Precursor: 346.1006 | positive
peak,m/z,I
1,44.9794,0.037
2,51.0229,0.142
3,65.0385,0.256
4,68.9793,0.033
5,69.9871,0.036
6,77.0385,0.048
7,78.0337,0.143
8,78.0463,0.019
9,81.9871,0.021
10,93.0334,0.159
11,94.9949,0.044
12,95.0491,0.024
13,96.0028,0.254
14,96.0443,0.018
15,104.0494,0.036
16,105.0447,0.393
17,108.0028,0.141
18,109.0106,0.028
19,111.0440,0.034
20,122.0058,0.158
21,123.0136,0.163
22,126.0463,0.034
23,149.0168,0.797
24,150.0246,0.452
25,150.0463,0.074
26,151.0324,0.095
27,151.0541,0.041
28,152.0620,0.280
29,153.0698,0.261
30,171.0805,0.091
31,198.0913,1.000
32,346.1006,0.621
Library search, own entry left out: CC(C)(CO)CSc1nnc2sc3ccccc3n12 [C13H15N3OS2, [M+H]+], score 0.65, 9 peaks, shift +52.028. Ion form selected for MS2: [M+H]+. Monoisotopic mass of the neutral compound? 345.0936. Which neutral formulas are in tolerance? C12H16F5N3OS (-0.3 ppm), C20H15N3OS (-0.8 ppm), C11H21ClFN3O4S (+2.3 ppm), C17H16FN3O2S (-4.1 ppm), C13H17F5NO2P (+4.7 ppm); 43 CHNOPSFCl formulas within 5 ppm. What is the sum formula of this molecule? C20H15N3OS. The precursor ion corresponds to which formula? C20H16N3OS+. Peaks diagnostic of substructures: 77.0385 = phenyl. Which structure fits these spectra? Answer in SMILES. C(=NNc1nc2ccccc2s1)c1cccc(Oc2ccccc2)c1. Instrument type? Orbitrap ID-X, MSn scans merged into one pseudo-MS2. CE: stepped or merged NCE 20/30/40/60.
